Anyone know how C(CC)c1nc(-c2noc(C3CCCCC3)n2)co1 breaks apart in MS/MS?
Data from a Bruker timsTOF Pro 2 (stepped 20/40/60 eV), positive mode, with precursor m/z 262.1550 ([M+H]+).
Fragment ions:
s (>30%)	83.0862	262.1555
m (5-30%)	111.0810	152.0823
w (<5%)	165.1025
